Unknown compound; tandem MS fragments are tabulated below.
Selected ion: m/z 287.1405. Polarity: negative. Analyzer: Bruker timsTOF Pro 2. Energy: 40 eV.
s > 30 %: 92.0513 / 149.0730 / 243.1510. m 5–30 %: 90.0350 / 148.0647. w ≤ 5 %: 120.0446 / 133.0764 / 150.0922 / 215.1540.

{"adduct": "[M-H]-", "neutral_mass": "288.1474", "neutral_losses": "CO2 (carbon dioxide) to 243.1510", "formula": "C16H20N2O3", "rdbe": "8", "smiles": "Cc1nc(C(=O)N(C)CC2CC=CCC2)ccc1C(=O)O"}
